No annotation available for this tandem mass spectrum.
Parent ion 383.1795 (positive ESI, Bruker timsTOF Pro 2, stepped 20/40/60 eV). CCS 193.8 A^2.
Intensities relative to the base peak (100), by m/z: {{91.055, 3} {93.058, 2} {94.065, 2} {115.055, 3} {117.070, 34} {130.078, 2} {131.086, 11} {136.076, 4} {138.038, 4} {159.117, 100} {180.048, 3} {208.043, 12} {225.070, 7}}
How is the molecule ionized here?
[M+H]+
What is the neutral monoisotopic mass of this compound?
382.1715
Main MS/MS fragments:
208.043 C10H10NO2S+, 159.117 C12H15+, 117.070 C9H9+
Mass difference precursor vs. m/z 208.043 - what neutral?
C12H17N
Which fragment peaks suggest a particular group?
91.055 = benzyl/tropylium
Provide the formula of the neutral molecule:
C22H26N2O2S
Substructures:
amide, thioether, benzene ring
Suggested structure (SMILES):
CC(=O)Nc1ccc(SCC(=O)NC(C)c2ccc3c(c2)CCCC3)cc1
